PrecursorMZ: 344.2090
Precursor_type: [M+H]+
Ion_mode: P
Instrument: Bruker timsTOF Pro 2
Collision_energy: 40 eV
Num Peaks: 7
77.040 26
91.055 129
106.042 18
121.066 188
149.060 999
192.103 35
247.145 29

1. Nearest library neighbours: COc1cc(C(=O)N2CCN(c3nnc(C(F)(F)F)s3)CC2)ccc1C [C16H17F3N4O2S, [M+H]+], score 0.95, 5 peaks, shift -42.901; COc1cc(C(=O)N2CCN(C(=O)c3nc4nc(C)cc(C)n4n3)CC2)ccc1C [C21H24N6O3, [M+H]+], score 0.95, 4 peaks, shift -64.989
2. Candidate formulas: C18H25N5O2 (+2.6 ppm), C13H26ClN9 (+5.1 ppm), C13H25F4N5O (+6.4 ppm), C23H25N3 (-9.1 ppm); 28 CHNOPSFCl formulas within 10 ppm
3. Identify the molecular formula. C18H25N5O2
4. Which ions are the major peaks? 149.060 C9H9O2+, 121.066 C8H9O+, 91.055 C7H7+
5. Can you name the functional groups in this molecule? amide; methoxy; tertiary amine; benzene ring; piperazine
6. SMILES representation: CCc1nc(CN2CCN(C(=O)c3ccc(C)c(OC)c3)CC2)n[nH]1
